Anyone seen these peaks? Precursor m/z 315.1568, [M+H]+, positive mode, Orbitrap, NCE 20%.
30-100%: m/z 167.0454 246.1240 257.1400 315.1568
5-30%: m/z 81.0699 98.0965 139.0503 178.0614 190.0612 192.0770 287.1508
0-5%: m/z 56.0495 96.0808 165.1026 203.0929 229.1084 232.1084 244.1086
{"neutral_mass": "314.1491", "formula": "C15H18N6O2", "smiles": "NC(=O)c1ccc(C(=O)N2CCCC(Cn3ccnn3)C2)nc1"}
